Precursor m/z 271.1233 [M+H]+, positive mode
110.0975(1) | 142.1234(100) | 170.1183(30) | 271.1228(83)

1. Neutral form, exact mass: 270.1150
2. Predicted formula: C11H18N4O2S
3. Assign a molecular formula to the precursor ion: C11H19N4O2S+
4. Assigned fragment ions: 170.1183 C9H16NO2+, 142.1234 C8H16NO+
5. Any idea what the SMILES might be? COCC1CCCN(CC(=O)Nc2nncs2)C1
6. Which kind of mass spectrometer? Bruker timsTOF Pro 2
7. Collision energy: 20 eV
